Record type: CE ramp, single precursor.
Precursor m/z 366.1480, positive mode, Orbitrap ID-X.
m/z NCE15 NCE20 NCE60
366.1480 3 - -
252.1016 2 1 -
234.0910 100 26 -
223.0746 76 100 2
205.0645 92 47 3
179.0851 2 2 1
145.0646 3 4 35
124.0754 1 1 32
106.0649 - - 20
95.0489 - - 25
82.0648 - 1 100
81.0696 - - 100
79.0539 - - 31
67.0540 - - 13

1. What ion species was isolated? [M+H]+
2. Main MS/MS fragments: 205.0645 C7H13N2O3S+; 145.0646 C10H9O+; 124.0754 C7H10NO+; 106.0649 C7H8N+; 95.0489 C6H7O+; 82.0648 C5H8N+; 81.0696 C6H9+; 79.0539 C6H7+
3. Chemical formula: C17H23N3O4S
4. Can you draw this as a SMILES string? c1(C)oc2ccccc2c1CNC(=O)N1CCC(CS(N)(=O)=O)CC1
